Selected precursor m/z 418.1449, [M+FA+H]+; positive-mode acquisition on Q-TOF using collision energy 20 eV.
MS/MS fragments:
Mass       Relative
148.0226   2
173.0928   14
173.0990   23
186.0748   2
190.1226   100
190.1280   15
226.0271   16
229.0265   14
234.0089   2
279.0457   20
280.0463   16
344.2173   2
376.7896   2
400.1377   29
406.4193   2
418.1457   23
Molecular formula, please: C19H21N3O3S
Annotated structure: C1OCCc2nc(NC(=O)N3Cc4ccc(OC)cc4C4(CC4)C3)sc21
